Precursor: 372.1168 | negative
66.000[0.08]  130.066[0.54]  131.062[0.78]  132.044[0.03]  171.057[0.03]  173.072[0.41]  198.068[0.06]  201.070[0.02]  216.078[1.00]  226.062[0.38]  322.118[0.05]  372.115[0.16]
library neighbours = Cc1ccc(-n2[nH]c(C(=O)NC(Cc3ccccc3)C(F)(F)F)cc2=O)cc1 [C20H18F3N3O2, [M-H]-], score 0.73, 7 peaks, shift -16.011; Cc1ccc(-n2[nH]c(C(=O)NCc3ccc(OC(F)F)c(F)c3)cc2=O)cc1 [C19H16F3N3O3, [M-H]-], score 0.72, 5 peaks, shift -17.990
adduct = [M-H]-
formula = C19H17F2N3O3
fragments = 216.078 C11H10N3O2-, 173.072 C10H9N2O-, 131.062 C8H7N2-
groups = amide; benzene ring; pyrazole
smiles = Cc1ccc(-n2[nH]c(C(=O)NCc3ccccc3OC(F)F)cc2=O)cc1
instrument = Bruker timsTOF Pro 2
collision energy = 40 eV
ccs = 192.2
